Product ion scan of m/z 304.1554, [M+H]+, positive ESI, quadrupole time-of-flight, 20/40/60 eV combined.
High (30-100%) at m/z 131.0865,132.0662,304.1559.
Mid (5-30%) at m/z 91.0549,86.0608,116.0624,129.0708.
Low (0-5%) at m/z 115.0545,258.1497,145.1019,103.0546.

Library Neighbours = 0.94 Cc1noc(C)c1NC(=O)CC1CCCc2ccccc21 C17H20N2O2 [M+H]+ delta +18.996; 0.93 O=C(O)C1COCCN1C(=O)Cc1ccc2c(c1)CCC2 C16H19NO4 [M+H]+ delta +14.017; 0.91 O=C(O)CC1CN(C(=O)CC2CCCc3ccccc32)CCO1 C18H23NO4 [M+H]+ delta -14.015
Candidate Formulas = C17H21NO4 (+3.5 ppm), C11H23F2NO6 (-4.0 ppm), C18H22FNS (+8.0 ppm), C10H18FN7O3 (+8.6 ppm); 23 CHNOPSFCl formulas within 10 ppm
Formula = C17H21NO4
Fragments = 132.0662 C5H10NO3+; 131.0865 C10H11+; 91.0549 C7H7+
Rdbe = 8
Name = 4-[2-(1,2,3,4-tetrahydronaphthalen-1-yl)acetyl]morpholine-2-carboxylic acid
Smiles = C1COC(C(=O)O)CN1C(=O)CC1CCCc2ccccc21
